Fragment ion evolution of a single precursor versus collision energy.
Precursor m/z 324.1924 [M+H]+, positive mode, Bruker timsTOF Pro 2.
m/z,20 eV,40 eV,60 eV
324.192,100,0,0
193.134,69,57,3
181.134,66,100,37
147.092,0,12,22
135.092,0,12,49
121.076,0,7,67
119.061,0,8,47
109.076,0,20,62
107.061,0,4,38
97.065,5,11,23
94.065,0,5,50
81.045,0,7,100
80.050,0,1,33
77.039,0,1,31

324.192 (C16H26N3O4+) rules the low-energy spectrum, and 81.045 (C4H5N2+) rules the high-energy one.
Peak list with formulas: 193.134 C11H17N2O+; 181.134 C10H17N2O+; 147.092 C9H11N2+; 135.092 C8H11N2+; 121.076 C7H9N2+; 119.061 C7H7N2+; 109.076 C6H9N2+; 107.061 C6H7N2+. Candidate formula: C16H25N3O4. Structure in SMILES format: CCn1nccc1C1OCCCC1CNC(=O)C1(CO)COC1. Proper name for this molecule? N-{[(2R,3S)-2-(1-ethyl-1H-pyrazol-5-yl)oxan-3-yl]methyl}-3-(hydroxymethyl)oxetane-3-carboxamide.
